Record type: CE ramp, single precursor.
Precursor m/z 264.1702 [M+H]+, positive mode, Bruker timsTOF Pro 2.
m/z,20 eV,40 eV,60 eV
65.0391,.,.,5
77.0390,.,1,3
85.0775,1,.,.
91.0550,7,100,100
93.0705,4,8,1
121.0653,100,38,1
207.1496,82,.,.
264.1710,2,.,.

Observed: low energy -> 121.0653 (C8H9O+) base peak; high energy -> 91.0550 (C7H7+) base peak.
Major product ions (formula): 207.1496 C12H19N2O+, 121.0653 C8H9O+, 91.0550 C7H7+. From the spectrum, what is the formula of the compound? C14H21N3O2. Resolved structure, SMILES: CNC(=O)N1CCN(Cc2ccccc2OC)CC1.
